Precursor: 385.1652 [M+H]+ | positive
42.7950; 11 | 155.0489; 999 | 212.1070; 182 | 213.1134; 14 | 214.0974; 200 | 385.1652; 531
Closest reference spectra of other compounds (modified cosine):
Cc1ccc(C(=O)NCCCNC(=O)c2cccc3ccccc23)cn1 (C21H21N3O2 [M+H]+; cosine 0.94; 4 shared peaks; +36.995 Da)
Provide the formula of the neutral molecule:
C23H20N4O2
Please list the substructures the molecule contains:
amide; benzene ring; pyridine
SMILES:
O=C(NCCCn1nc(-c2ccncc2)ccc1=O)c1ccc2ccccc2c1
Instrument:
Orbitrap ID-X
Which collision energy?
20% (normalized)
